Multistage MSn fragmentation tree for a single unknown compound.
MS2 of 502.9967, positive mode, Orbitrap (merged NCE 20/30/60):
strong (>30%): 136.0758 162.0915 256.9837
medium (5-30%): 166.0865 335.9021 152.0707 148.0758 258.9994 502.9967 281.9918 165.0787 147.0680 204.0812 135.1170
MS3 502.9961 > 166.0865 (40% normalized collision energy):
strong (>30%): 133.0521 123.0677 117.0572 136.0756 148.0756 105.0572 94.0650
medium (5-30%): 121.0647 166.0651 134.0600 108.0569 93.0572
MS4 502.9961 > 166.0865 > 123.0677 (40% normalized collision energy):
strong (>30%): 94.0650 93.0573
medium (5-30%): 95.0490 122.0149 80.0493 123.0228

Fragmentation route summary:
C22H21Br2N2O2+ -(C13H9Br2N)-> C9H12NO2+ -(C2H3O)-> C7H9NO+
adduct: [M+H]+
formula: C22H20Br2N2O2
smiles: COc1cccc(NCC(O)Cn2c3ccc(Br)cc3c3cc(Br)ccc32)c1
name: P7C3-OMe
